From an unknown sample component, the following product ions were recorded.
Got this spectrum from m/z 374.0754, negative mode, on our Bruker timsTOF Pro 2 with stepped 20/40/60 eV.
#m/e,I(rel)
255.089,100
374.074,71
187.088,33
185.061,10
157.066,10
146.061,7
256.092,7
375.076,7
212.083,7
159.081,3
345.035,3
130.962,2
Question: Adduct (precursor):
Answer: [M-H]-
Question: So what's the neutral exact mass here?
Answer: 375.0824
Question: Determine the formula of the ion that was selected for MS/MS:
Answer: C16H16N5O2S2-
Question: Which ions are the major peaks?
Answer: 212.083 C12H10N3O-; 187.088 C11H11N2O-
Question: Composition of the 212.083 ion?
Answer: C12H10N3O-
Question: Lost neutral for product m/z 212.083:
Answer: C4H6N2OS2
Question: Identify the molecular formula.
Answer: C16H17N5O2S2
Question: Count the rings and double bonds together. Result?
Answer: 11
Question: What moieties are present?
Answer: amide; phenol; thioether; benzene ring; pyrazole
Question: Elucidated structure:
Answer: s1c(NC(=O)c2cc(-c3ccc(C)c(C)c3O)n[nH]2)nnc1SCC
Question: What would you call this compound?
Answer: N-[5-(ethylsulfanyl)-1,3,4-thiadiazol-2-yl]-3-(2-hydroxy-3,4-dimethylphenyl)-1H-pyrazole-5-carboxamide
